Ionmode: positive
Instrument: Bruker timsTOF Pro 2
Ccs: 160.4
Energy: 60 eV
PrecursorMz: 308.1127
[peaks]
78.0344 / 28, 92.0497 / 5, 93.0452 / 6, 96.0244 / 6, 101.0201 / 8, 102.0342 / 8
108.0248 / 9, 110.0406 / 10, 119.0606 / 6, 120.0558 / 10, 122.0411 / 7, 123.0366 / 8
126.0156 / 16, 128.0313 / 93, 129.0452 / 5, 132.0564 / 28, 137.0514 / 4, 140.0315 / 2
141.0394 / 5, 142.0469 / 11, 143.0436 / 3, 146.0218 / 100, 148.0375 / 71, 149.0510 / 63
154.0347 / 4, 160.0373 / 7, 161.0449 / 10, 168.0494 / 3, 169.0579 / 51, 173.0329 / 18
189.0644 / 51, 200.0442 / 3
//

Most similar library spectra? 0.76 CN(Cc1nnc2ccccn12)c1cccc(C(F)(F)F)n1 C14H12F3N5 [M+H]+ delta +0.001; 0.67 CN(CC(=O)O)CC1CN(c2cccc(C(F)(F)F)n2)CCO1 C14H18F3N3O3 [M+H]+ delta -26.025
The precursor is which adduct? [M+H]+
Elemental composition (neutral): C14H12F3N5
Which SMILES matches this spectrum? CN(Cc1nnc2ccccn12)c1ncccc1C(F)(F)F
